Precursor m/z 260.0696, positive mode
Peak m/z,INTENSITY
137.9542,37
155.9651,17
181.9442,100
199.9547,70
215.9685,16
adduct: [M+Na]+
formula: C12H12FNO3
instrument: Orbitrap ID-X
collision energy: 15% (normalized)
